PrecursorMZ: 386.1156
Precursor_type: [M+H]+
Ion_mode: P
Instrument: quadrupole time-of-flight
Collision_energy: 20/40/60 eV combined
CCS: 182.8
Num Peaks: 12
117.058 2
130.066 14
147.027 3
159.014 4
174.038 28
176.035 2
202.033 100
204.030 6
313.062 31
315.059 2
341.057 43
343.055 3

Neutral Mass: 385.1072
Formula: C17H18F3N3O2S
Fragments: 341.057 C15H12F3N2O2S+, 313.062 C14H12F3N2OS+, 174.038 C10H8NS+, 159.014 C9H5NS+
Smiles: FC(F)(F)CN(CC(=O)N(C)C)C(=O)c1csc(-c2ccc(C)cc2)n1
